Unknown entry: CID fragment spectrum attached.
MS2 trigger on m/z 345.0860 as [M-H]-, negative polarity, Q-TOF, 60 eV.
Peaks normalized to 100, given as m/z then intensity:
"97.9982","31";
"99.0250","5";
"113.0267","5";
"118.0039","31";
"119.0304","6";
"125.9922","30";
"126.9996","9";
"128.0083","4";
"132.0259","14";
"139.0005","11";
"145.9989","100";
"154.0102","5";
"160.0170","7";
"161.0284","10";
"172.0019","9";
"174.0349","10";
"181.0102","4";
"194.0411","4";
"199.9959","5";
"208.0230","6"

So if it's [M-H]-, the molecule itself is 345.0860 + 1.0073 = 346.0933 Da.
The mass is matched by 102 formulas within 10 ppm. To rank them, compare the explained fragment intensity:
C18H13F3N2O2 +1.1 ppm, 98%
C13H19FN4O2S2 -0.2 ppm, 95%
C9H15F4N6O2P +0.7 ppm, 93%
C15H14F4N2O3 -2.3 ppm, 93%
On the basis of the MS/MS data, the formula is C18H13F3N2O2 (+1.1 ppm; 12 rings and double bonds).
Peak-by-peak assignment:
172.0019 C7HF3NO-, loss of C11H11NO
145.9989 C6HF3O-, loss of C12H11N2O
139.0005 C7HF2O-, loss of C11H11FN2O
126.9996 C6HF2O-, loss of C12H11FN2O
118.0039 C5HF3-, loss of C13H11N2O2
Substructure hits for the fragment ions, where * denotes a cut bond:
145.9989 *c1cc(F)c(F)c(O)c1F
Answer: N-[(4-cyanophenyl)methyl]-N-cyclopropyl-2,4,5-trifluoro-3-hydroxybenzamide; C18H13F3N2O2; N#Cc1ccc(CN(C(=O)c2cc(F)c(F)c(O)c2F)C2CC2)cc1
